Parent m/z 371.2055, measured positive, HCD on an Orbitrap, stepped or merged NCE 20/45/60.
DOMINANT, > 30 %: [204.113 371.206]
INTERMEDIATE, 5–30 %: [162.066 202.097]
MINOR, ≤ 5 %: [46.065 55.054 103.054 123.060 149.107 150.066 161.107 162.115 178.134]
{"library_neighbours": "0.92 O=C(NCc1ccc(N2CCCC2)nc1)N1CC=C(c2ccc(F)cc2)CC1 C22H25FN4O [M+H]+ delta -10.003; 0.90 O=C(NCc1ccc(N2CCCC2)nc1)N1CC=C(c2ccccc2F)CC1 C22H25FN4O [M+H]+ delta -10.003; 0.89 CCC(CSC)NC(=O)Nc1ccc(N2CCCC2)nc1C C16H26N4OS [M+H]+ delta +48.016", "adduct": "[M+H]+", "formula": "C18H25F3N4O", "precursor_ion": "C18H26F3N4O+", "smiles": "O=C(NCc1ccnc(N2CCCC2)c1)NC1CCC(C(F)(F)F)CC1"}
